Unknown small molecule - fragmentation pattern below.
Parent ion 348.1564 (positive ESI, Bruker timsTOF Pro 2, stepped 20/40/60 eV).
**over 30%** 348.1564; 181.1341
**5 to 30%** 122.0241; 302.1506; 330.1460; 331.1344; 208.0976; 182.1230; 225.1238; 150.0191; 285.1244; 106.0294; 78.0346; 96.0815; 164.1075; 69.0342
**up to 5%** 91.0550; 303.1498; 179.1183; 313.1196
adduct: [M+H]+
formula: C17H21N3O5
smiles: NC(=O)C1CCOC1C1CCN(C(=O)c2ccc(C(=O)O)nc2)CC1
